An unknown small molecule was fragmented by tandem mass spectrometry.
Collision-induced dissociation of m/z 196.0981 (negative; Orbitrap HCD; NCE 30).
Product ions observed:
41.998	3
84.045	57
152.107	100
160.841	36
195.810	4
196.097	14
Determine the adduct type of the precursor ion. [M-H]-. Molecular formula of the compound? C10H15NO3. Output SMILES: O=C(O)C1CCCN(C(=O)C2CC2)C1.
